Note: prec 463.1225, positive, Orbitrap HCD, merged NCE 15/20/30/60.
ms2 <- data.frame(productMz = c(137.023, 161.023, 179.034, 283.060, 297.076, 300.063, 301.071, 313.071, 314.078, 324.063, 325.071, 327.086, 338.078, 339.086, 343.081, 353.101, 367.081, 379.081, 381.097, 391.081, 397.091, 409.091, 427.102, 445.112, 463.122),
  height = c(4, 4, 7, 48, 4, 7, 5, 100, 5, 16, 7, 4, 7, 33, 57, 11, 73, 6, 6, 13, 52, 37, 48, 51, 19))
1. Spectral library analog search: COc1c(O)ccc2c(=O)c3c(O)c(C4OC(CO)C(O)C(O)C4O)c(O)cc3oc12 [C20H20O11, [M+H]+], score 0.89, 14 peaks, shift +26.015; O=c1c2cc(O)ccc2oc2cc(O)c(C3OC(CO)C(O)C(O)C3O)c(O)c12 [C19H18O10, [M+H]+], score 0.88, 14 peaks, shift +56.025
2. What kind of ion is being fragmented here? [M+H]+
3. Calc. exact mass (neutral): 462.1162
4. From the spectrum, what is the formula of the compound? C22H22O11
5. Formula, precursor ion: C22H23O11+
6. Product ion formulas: 445.112 C22H21O10+; 397.091 C21H17O8+; 367.081 C20H15O7+; 343.081 C18H15O7+; 313.071 C17H13O6+
7. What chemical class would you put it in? Flavonoids
8. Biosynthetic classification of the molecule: Shikimates and Phenylpropanoids; Flavonoids
9. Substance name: Swertiajaponin
10. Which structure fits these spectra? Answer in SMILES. COc1cc2oc(-c3ccc(O)c(O)c3)cc(=O)c2c(O)c1C1OC(CO)C(O)C(O)C1O
11. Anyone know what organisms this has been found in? Swertia japonica, Swertia leducii, Knautia montana, Cephalaria leucantha and 3 more
